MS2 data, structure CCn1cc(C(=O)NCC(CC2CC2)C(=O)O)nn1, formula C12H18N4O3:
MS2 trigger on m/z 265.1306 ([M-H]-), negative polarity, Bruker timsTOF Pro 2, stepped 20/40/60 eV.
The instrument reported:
Mass	265.1310	111.0562	142.0872	139.0622	193.1345	166.0873	113.0597	164.0955	65.9988	82.0177	83.0254	96.0571
int	100	65	46	17	11	7	5	2	2	2	2	2
label	C12H17N4O3-	-	C7H12NO2-	C5H7N4O-	-	-	C6H9O2-	-	C3NO-	-	-	C4H6N3-
CCS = 169.7
